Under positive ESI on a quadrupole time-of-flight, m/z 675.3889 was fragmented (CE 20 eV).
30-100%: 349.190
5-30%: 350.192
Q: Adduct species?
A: [2M+Na]+
Q: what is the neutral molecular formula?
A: C20H26N2O2
